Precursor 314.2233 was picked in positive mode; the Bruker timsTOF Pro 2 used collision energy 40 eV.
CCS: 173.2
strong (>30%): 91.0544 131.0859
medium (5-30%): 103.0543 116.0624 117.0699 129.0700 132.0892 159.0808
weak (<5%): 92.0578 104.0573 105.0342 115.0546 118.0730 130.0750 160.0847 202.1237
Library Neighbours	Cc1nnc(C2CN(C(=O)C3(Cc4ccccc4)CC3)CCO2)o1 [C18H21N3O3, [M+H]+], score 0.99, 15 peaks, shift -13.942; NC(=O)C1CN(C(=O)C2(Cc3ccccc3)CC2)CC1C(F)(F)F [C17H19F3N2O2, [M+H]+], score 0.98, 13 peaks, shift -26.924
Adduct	[M+H]+
Formula	C19H27N3O
Fragments	159.0808 C11H11O+; 131.0859 C10H11+; 91.0544 C7H7+
Diagnostic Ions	91.0544 = benzyl/tropylium
Smiles	O=C(N1CCN(C2CCNC2)CC1)C1(Cc2ccccc2)CC1
Name	1-(1-benzylcyclopropanecarbonyl)-4-(pyrrolidin-3-yl)piperazine
